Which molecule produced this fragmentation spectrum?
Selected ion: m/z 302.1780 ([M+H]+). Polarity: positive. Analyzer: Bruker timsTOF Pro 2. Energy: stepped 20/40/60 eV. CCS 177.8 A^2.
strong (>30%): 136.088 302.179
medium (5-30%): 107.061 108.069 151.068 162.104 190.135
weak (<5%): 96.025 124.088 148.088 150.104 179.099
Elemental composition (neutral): C16H20FN5
Report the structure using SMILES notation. Cc1cc(N2CCC(Nc3ncccc3F)CC2)nc(C)n1
